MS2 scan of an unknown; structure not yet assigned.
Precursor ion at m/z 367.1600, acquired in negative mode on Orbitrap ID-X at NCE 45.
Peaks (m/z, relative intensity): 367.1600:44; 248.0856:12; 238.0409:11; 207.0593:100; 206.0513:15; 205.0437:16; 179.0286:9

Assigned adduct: [M-H]-. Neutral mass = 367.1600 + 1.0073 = 368.1673 Da.
Taking C20H24N4OS from the 37 candidates at 5 ppm (+0.5 ppm error, RDBE 11).
Fragment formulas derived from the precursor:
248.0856 C12H14N3OS-, loss of C8H9N
207.0593 C10H11N2OS-, loss of C10H12N2
206.0513 C10H10N2OS-, loss of C10H13N2
205.0437 C10H9N2OS-, loss of C10H14N2
179.0286 C8H7N2OS-, loss of C12H16N2
Final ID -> Cc1sc2nc(C(C)N3CC(N)C(c4ccccc4)C3)[nH]c(=O)c2c1C | C20H24N4OS
